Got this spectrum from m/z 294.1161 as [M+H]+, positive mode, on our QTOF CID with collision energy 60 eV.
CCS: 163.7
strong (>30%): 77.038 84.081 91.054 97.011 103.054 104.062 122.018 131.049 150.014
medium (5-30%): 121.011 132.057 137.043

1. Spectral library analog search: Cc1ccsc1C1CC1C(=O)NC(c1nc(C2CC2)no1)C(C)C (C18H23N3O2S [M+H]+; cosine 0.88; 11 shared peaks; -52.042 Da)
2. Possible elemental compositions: C15H19NO3S (+0.9 ppm), C8H19N7OS2 (-1.5 ppm), C15H17ClFN3 (-2.3 ppm), C10H14F3N5O2 (-3.9 ppm), C12H18ClF2N3O (-6.2 ppm); 26 CHNOPSFCl formulas within 10 ppm
3. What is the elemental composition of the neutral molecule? C15H19NO3S
4. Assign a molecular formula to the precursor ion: C15H20NO3S+
5. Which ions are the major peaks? 150.014 C8H6OS+, 122.018 C7H6S+, 97.011 C5H5S+
6. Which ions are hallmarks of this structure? 84.081 = tetrahydropyridinium (piperidine type)
7. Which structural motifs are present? carboxylic acid; amide; piperidine; thiophene
8. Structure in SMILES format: Cc1ccsc1C1CC1C(=O)N1CCCCC1C(=O)O
